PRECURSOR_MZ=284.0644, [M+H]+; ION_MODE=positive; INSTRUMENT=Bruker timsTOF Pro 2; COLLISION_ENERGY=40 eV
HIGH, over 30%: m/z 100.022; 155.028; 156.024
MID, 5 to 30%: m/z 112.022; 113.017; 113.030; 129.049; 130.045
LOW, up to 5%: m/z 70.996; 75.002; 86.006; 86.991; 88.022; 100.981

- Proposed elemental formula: C10H13N5OS2
- Identity: 3-(5-ethyl-1,3,4-thiadiazol-2-yl)-1-[(2-methyl-1,3-thiazol-5-yl)methyl]urea
- Predicted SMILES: CCc1nnc(NC(=O)NCc2cnc(C)s2)s1
